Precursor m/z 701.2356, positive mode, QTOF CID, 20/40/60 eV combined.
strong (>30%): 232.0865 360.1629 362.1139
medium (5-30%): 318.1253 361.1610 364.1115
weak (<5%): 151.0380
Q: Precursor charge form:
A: [2M+Na]+
Q: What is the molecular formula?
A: C17H22ClNO4
Q: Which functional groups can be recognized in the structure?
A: carboxylic acid; amide; methoxy; benzene ring; piperidine; aryl chloride
Q: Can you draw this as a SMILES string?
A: COC(C)(C(=O)O)C(=O)N1CCC(Cc2ccccc2Cl)CC1
